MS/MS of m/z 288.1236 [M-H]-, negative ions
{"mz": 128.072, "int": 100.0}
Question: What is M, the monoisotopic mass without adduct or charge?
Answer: 289.1314
Question: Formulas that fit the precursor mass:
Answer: C14H21F2NOS (-1.1 ppm), C16H19NO4 (-1.8 ppm), C12H23N3OS2 (+9.1 ppm); 23 CHNOPSFCl formulas within 10 ppm
Question: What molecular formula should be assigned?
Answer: C16H19NO4
Question: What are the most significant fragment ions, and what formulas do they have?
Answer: 128.072 C6H10NO2-
Question: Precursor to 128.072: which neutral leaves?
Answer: C10H8O2
Question: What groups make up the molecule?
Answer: carboxylic acid, amide, benzene ring, pyrrolidine
Question: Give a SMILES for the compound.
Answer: O=C(O)CC1CCCN1C(=O)Cc1ccc2c(c1)CCO2
Question: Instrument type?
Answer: Bruker timsTOF Pro 2
Question: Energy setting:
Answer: 40 eV
Question: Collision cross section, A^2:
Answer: 180.4
